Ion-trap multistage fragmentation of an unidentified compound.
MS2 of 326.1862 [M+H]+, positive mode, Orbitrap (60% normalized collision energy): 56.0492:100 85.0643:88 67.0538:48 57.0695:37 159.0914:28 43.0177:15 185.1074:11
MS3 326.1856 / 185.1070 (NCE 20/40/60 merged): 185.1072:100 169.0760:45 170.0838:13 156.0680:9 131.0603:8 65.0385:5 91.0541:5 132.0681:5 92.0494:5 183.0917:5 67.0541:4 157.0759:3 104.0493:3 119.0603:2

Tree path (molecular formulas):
C19H24N3O2+, minus C7H11NO2 gives C12H13N2+
1. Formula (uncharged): C19H23N3O2
2. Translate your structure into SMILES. O=C(C1CCOCC1)N1CC(n2c(C3CC3)nc3ccccc32)C1
